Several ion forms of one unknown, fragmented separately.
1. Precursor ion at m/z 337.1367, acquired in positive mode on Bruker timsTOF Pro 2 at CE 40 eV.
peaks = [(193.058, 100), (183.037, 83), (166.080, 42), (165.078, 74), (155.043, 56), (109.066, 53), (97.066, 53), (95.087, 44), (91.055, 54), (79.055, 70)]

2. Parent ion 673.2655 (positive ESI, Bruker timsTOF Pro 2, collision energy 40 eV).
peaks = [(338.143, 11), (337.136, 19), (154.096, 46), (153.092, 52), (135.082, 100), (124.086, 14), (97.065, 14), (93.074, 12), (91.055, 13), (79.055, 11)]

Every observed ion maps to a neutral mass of 336.1294 from 337.1367 as [M+H]+, 336.1291 from 673.2655 as [2M+H]+.
FORMULA: C17H18F2N2O3
FRAGMENTS: from the [2M+H]+ precursor, 337.136 C17H19F2N2O3+, 97.065 C6H9O+
SMILES: O=C1CN(C(=O)C2CC2C2CCOCC2)c2cc(F)c(F)cc2N1
